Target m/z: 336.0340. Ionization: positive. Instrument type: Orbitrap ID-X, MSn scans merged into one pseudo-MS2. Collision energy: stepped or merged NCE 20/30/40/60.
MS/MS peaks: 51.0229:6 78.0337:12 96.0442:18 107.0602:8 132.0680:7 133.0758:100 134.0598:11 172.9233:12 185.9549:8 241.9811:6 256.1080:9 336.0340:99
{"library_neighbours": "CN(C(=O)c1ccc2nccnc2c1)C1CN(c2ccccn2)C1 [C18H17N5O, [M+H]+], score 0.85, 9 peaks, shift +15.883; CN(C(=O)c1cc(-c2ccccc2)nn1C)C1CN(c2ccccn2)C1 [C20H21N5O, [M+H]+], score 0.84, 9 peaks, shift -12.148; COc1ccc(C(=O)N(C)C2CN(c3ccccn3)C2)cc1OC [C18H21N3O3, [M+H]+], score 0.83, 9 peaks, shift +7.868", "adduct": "[M+H]+", "neutral_mass": "335.0269", "formula": "C14H14BrN3O2", "fragments": "172.9233 C5H2BrO2+, 133.0758 C8H9N2+, 96.0442 C5H6NO+", "smiles": "C1(N(C)C(=O)c2ccc(Br)o2)CN(c2ccccn2)C1"}
